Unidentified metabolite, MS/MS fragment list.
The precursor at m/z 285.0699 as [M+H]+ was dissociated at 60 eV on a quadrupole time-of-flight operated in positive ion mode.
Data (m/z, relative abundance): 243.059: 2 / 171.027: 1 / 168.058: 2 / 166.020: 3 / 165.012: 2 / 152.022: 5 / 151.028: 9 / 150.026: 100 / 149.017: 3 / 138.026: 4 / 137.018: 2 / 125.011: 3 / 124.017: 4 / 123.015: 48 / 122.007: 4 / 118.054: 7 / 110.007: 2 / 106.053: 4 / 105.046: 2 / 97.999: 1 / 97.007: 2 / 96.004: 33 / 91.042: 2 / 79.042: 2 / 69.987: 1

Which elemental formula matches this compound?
C15H12N2O2S
Ring/double-bond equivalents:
11
Proposed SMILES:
CC(=O)Nc1nc2ccc(Oc3ccccc3)cc2s1
